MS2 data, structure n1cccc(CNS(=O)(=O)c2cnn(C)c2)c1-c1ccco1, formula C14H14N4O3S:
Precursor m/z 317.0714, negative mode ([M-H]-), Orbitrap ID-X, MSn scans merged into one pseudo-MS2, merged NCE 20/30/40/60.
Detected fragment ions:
44.9980 5
54.0347 9
63.9620 5 O2S-
81.0457 100 C4H5N2-
116.0502 13 C8H6N-
144.0452 9 C9H6NO-
145.0073 53 C4H5N2O2S-
317.0710 65 C14H13N4O3S-
